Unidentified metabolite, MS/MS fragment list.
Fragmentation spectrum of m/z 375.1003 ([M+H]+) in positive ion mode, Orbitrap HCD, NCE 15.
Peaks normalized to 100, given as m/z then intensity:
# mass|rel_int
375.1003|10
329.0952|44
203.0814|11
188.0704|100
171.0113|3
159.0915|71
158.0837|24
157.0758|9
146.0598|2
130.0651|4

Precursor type [M+H]+; M(neutral) = 375.1003 - 1.0073 = 374.0930 Da.
formula_candidates=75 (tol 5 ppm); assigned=C18H18N2O5S; error=-1.7 ppm; rdbe=11
So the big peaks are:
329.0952 C17H17N2O3S+, loss of formic acid (or H2O + CO) (CH2O2)
203.0814 C11H11N2O2+, loss of C7H8O3S
188.0704 C11H10NO2+, loss of C7H9NO3S
159.0915 C10H11N2+, loss of C8H8O5S; tryptophan immonium
158.0837 C10H10N2+, loss of C8H9O5S
157.0758 C10H9N2+, loss of C8H10O5S
130.0651 C9H8N+, loss of C9H11NO5S; indolylmethyl (quinolinium)
Likely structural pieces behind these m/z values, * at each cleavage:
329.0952 *C(Cc1c[nH]c2ccccc12)NS(=O)(=O)c1ccc(OC)cc1
203.0814 *NC(Cc1c[nH]c2ccccc12)C(=O)O
188.0704 *C(Cc1c[nH]c2ccccc12)C(=O)O
159.0915 *NC(*)Cc1c[nH]c2ccccc12
Answer: C18H18N2O5S, O=C(O)C(Cc1c[nH]c2ccccc12)NS(=O)(=O)c1ccc(OC)cc1
